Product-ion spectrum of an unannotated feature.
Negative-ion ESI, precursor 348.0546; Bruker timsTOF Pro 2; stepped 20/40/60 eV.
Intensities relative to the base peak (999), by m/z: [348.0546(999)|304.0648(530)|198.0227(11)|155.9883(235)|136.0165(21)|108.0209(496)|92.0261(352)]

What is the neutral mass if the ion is [M-H]-? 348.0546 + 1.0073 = 349.0619 Da.
Mass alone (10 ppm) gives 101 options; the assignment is C16H15NO6S, error -0.4 ppm, RDBE 10.
How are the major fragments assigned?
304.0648 C15H14NO4S-, loss of carbon dioxide (CO2)
155.9883 C6H4O3S-, loss of C10H10NO3
108.0209 C6H4O2-, loss of C10H10NO4S
92.0261 C6H4O-, loss of C10H10NO5S
Suggested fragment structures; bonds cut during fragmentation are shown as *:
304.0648 *c1cc(S(=O)(=O)N2CCOc3ccccc3C2)ccc1O
155.9883 *c1cc(S(*)(=O)=O)ccc1O
Best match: 2-hydroxy-5-(2,3,4,5-tetrahydro-1,4-benzoxazepine-4-sulfonyl)benzoic acid (C16H15NO6S), SMILES C1CN(S(=O)(=O)c2ccc(O)c(C(=O)O)c2)Cc2ccccc2O1
